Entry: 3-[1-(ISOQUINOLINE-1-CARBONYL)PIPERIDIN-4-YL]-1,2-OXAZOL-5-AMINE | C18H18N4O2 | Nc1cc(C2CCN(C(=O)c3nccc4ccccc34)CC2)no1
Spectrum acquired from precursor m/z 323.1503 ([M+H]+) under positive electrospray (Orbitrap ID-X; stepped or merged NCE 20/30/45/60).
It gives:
Less abundant, 5-30%:
147.0918, 174.0551, 185.0710, 239.1179, 306.1238
Abundant, 30-100%:
128.0491, 146.0597, 323.1501
